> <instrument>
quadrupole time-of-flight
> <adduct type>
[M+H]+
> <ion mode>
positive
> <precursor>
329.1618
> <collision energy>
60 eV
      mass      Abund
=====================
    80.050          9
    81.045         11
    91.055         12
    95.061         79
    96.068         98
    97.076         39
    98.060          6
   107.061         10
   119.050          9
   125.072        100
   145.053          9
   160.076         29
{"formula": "C17H20N4O3", "smiles": "c1nn(C)cc1C(CO)NC(=O)C1CN(C)C(=O)c2ccccc21"}
